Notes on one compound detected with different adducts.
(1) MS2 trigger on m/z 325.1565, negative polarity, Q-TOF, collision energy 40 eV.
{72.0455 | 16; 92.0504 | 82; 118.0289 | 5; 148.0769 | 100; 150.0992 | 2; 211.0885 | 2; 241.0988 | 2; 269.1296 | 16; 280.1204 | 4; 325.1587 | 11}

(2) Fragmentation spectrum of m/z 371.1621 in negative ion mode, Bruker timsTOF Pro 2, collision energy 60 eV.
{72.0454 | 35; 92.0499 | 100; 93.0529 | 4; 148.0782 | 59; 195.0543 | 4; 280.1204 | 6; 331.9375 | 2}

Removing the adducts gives 326.1638 from 325.1565 as [M-H]-; 326.1639 from 371.1621 as [M+HCOO]-.
FORMULA	C19H22N2O3
FRAGMENTS	from the [M+HCOO]- precursor, 148.0782 C9H10NO-, 92.0499 C6H6N-, 72.0454 C3H6NO-
SMILES	CCOCc1cccc(NC(=O)c2cccc(NC(=O)CC)c2)c1
